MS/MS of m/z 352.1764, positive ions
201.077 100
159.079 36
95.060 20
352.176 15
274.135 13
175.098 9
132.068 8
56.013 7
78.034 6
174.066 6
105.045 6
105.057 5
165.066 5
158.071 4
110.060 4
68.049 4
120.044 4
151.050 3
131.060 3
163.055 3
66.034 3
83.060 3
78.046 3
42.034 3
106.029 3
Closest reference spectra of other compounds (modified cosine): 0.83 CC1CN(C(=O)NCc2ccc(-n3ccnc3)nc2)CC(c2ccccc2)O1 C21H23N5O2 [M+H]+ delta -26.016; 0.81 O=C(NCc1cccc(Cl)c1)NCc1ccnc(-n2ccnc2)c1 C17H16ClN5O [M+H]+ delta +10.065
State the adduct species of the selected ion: [M+H]+
Neutral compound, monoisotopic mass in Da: 351.1695
Write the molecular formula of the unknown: C19H21N5O2
Key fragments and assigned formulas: 201.077 C10H9N4O+; 175.098 C9H11N4+; 174.066 C9H8N3O+; 159.079 C9H9N3+; 132.068 C8H8N2+; 105.045 C6H5N2+; 78.034 C5H4N+; 56.013 C2H2NO+
How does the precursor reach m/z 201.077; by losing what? C9H13NO
Which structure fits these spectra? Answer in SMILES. COc1cccc(CCNC(=O)NCc2ccc(-n3ccnc3)nc2)c1
Instrument: Orbitrap ID-X, MSn scans merged into one pseudo-MS2
Which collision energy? merged NCE 20/40/45/60
